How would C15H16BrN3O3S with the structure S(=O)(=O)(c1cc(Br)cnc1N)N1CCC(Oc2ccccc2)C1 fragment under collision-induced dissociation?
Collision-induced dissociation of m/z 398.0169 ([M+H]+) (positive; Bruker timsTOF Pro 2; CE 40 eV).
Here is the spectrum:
Strong (above 30% of base peak): 170.9560 [C5H4BrN2+] | Medium (5-30%): 70.0665 [C4H8N+] 92.0383 [C5H4N2+] 94.0538 [C5H6N2+] 162.0925 [C10H12NO+] 164.1080 [C10H14NO+] 172.9708 [C5H6BrN2+] 186.9503 188.9667 234.9179 [C5H4BrN2O2S+] 236.9341 | Weak (below 5%): 133.0657 [C9H9O+] 143.9459 155.9453 [C5H3BrN+] 187.9593
CCS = 173.1
